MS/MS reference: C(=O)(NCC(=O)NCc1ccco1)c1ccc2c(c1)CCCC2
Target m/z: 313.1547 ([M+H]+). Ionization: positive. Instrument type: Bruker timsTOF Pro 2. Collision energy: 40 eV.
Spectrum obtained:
m/z          Int. (%)     Ion
======================================
91.0550      17           C7H7+
116.0624     12           C9H8+
128.0614     4            C10H8+
131.0853     21           C10H11+
159.0799     100          C11H11O+
CCS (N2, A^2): 255.2
